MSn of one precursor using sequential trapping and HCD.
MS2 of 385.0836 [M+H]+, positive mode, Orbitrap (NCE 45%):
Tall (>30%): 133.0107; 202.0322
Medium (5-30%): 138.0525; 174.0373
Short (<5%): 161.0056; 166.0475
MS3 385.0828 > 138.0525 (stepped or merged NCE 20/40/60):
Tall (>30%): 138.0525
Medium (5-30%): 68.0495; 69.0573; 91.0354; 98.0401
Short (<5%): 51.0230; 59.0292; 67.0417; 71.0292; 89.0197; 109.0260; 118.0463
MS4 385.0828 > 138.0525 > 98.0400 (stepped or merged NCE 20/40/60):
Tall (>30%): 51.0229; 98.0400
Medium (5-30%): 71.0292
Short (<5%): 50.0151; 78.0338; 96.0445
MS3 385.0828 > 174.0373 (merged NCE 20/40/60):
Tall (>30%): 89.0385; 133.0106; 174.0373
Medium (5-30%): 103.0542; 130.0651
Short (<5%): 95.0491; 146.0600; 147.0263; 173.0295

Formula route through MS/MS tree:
C17H16F3N2O3S+ -(C12H9NO3S)-> C5H7F3N+ -(F2H2)-> C5H5FN+
What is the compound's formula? C17H15F3N2O3S. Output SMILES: Cc1nc(-c2ccccc2)c(C(=O)N2CC(C(=O)O)C(C(F)(F)F)C2)s1.
